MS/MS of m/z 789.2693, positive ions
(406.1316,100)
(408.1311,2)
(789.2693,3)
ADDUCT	[2M+Na]+
FORMULA	C18H25NO6S
INSTRUMENT	Bruker timsTOF Pro 2
COLLISION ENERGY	20 eV
CCS	259.1
